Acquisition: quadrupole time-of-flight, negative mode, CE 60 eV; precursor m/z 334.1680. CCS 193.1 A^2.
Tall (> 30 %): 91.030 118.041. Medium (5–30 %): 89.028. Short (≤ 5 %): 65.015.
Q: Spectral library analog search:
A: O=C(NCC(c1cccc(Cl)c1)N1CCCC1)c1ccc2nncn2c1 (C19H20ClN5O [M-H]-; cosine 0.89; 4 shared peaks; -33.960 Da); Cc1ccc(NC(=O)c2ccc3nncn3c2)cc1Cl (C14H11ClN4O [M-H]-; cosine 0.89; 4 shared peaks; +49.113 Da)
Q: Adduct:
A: [M-H]-
Q: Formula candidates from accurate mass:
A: C19H21N5O (+2.0 ppm), C19H29NS2 (+3.4 ppm), C14H27FN3O3P (-6.4 ppm); 27 CHNOPSFCl formulas within 10 ppm
Q: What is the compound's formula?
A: C19H21N5O
Q: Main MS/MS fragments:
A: 118.041 C6H4N3-, 89.028 C6H3N-
Q: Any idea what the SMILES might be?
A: CC(NC(=O)c1ccc2nncn2c1)c1cccc(N2CCCC2)c1
